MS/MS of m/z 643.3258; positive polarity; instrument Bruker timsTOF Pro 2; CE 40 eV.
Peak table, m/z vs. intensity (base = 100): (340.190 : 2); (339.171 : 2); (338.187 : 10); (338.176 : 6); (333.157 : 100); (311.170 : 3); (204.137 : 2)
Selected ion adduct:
[2M+Na]+
Which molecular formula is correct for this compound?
C19H22N2O2
Resolved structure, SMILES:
COc1ccc(C2CCCCCN2C(=O)c2ccncc2)cc1
